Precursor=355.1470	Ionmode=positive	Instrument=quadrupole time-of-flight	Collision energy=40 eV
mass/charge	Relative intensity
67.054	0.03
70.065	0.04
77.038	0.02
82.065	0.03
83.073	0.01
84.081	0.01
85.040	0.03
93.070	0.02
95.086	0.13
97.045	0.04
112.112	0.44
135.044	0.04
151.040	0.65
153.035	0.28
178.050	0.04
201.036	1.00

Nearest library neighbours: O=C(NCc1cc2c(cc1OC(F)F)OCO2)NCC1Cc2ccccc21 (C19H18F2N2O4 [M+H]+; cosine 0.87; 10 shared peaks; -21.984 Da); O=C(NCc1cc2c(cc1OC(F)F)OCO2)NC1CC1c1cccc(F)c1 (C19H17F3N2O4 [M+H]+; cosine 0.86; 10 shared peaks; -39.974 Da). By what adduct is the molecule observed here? [M+H]+. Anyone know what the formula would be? C17H20F2N2O4. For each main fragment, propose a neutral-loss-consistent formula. 201.036 C9H7F2O3+, 178.050 C9H8NO3+, 153.035 C8H6FO2+, 151.040 C8H7O3+, 135.044 C8H7O2+, 112.112 C7H14N+, 95.086 C7H11+, 70.065 C4H8N+. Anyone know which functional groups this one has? urea, benzene ring. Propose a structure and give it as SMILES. O=C(NCc1cc2c(cc1OC(F)F)OCO2)NCC1(C2CC2)CC1. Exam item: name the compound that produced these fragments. 3-({[1,1'-bi(cyclopropane)]-1-yl}methyl)-1-{[6-(difluoromethoxy)-1,3-dioxaindan-5-yl]methyl}urea.
